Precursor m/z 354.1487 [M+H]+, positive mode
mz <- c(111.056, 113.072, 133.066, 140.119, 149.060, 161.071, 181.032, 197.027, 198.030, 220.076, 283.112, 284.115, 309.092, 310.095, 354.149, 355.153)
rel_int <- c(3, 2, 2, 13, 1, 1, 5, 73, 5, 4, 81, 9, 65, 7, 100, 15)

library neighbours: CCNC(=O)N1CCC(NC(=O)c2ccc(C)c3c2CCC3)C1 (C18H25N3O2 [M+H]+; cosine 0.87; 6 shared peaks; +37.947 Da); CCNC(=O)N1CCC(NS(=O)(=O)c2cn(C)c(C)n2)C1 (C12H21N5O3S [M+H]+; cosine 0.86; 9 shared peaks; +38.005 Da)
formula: C16H23N3O4S
fragments: 309.092 C14H17N2O4S+; 283.112 C13H19N2O3S+; 197.027 C9H9O3S+; 181.032 C9H9O2S+; 140.119 C7H14N3+
smiles: CCNC(=O)N1CCC(NS(=O)(=O)c2ccc3c(c2)CCCO3)C1
instrument: Bruker timsTOF Pro 2
collision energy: 20 eV
ccs: 183.7
